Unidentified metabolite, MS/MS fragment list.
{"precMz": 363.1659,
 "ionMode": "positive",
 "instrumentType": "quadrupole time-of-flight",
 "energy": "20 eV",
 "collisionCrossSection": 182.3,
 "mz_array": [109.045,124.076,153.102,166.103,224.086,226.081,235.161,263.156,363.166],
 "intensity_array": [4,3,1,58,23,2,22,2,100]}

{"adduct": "[M+H]+", "precursor_ion": "C18H24FN4OS+", "diagnostic_ions": "109.045 = fluorobenzyl", "formula": "C18H23FN4OS", "rdbe": "9", "smiles": "CN(CCN1CCCC1C(=O)Nc1nccs1)Cc1ccc(F)cc1"}
